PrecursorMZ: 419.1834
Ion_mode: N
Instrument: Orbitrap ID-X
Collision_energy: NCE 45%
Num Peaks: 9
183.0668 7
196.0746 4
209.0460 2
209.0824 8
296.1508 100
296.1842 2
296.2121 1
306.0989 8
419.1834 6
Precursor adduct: [M-H]-. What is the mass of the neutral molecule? 420.1910. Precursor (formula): C22H23N6O3-. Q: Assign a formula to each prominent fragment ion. 306.0989 C16H12N5O2-; 296.1508 C16H18N5O-; 209.0824 C12H9N4-. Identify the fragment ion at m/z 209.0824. C12H9N4-. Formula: C22H24N6O3. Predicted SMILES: Nc1c(C(=O)NCc2ccco2)c2nc3ccccc3nc2n1CCN1CCOCC1.
